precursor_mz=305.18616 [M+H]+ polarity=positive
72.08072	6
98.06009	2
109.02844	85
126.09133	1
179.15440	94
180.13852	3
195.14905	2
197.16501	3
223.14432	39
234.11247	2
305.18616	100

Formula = C17H24N2O3
Smiles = Cc1occc1C(=O)N1CCC(CC(=O)N2CCCC2)CC1
Instrument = Orbitrap ID-X
Collision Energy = NCE 20
